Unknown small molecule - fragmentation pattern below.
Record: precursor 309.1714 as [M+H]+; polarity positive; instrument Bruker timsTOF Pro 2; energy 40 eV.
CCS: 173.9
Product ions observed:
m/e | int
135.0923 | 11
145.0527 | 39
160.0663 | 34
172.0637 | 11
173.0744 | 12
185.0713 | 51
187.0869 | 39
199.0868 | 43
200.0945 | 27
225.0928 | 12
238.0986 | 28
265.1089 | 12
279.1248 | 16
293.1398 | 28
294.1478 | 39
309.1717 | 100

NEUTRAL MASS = 308.1637
NEUTRAL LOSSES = CH3 (a methyl radical) to 294.1478
FORMULA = C18H20N4O
SMILES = COc1cccc2c(N3CCC(c4ccn[nH]4)CC3)ccnc12
